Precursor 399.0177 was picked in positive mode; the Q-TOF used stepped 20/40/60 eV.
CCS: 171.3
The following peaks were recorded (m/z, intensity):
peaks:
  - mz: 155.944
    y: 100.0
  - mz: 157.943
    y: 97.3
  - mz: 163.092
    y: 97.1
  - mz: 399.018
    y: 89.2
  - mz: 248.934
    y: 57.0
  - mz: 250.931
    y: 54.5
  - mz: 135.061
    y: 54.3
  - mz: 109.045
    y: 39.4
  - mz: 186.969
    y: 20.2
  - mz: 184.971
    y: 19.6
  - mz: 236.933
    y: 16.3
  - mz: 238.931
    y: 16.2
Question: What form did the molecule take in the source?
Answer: [M+H]+
Question: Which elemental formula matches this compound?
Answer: C16H16BrFN2O2S
Question: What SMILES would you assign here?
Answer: CC1(c2ccc(F)cc2)CCN(S(=O)(=O)c2ncccc2Br)C1
